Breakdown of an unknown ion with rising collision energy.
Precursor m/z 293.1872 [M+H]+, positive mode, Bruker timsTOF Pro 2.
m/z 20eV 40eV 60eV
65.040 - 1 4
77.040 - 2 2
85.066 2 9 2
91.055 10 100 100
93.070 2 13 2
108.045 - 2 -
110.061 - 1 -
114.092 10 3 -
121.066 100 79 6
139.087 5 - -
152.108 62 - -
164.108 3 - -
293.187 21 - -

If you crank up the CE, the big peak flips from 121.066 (C8H9O+) to 91.055 (C7H7+).
1. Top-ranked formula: C16H24N2O3
2. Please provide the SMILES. COc1ccccc1CN(C)C(=O)C1(OC)CCNCC1
